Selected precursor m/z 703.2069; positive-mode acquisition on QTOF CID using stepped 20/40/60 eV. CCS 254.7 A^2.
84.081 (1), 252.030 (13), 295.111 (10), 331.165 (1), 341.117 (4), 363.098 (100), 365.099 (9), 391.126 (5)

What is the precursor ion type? [2M+Na]+. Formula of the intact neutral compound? C15H20N2O5S. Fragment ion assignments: 295.111 C14H19N2O3S+, 252.030 C9H11NNaO4S+. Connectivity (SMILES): CC(=O)Nc1cc(S(=O)(=O)N2CCCCC2C(=O)O)ccc1C.
